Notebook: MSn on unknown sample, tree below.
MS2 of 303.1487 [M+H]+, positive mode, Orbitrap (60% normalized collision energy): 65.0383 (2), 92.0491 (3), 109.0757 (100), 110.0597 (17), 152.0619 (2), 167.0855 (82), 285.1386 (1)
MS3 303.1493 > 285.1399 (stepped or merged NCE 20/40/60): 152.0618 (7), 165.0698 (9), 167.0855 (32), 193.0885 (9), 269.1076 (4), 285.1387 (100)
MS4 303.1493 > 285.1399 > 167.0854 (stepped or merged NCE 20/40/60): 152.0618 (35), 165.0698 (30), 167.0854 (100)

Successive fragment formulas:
C20H19N2O+ -(H2O)-> C20H17N2+ -(C7H6N2)-> C13H11+
Question: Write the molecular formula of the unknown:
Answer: C20H18N2O
Question: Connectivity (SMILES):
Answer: Cc1ccc(NC(=O)Cc2ccc(-c3ccccc3)cc2)nc1
